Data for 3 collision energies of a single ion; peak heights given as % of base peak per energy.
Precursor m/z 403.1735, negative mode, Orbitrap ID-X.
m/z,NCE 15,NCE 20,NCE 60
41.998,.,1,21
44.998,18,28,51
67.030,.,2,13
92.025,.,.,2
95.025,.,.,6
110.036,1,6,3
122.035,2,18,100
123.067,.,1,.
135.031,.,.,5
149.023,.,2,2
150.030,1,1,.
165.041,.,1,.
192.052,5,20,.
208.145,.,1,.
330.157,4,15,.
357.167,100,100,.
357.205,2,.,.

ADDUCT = [M+HCOO]-
FRAGMENTS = 357.167 C17H21N6O3-; 330.157 C16H20N5O3-; 192.052 C7H6N5O2-; 67.030 C3H3N2-; 41.998 CNO-
FORMULA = C17H22N6O3
SMILES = O=C(Cn1ncn2nccc2c1=O)NC1CC(=O)N(C2CCCCC2)C1
NAME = N-(1-cyclohexyl-5-oxopyrrolidin-3-yl)-2-{4-oxo-4H,5H-pyrazolo[1,5-d][1,2,4]triazin-5-yl}acetamide
